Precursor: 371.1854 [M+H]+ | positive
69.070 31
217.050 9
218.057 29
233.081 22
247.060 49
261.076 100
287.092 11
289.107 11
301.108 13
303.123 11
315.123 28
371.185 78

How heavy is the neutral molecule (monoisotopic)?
370.1780
Chemical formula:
C22H26O5
PRECURSOR_FORMULA:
C22H27O5+
Key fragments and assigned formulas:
315.123 C18H19O5+, 261.076 C14H13O5+, 247.060 C13H11O5+, 218.057 C12H10O4+, 69.070 C5H9+
Degree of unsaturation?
10
Suggested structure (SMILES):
COC1=C(C)C(=O)c2c(cc(O)c3c2OC(C)C3(C)CCC=C(C)C)C1=O
Known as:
Furaquinocin C
Instrument:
Orbitrap ID-X
CE:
merged NCE 20/30/60
